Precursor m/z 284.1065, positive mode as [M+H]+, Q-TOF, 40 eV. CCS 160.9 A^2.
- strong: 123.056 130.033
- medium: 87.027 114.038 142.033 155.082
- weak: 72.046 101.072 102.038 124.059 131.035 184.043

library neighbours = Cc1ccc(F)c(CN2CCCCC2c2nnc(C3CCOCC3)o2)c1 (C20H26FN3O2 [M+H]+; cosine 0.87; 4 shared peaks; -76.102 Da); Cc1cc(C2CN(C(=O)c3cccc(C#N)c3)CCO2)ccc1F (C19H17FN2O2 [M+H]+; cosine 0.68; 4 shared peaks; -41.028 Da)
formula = C12H17N3O3S
fragments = 130.033 C5H8NOS+, 123.056 C6H7N2O+, 114.038 C5H8NS+
smiles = COC(C)c1noc(CCn2c(C)c(C)sc2=O)n1
